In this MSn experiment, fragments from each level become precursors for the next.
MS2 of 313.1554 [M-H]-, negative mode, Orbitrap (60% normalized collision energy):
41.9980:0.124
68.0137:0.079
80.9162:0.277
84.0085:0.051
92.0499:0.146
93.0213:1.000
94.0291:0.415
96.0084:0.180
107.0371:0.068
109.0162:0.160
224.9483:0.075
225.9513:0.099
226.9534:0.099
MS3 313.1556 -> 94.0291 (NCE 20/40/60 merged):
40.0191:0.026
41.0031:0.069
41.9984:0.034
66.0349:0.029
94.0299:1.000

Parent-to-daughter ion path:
C18H21N2O3- -(C13H17NO2)-> C5H4NO-
Q: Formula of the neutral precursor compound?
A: C18H22N2O3
Q: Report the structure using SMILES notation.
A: COCCOc1cc(C(=O)Nc2ccccc2C(C)C)ccn1
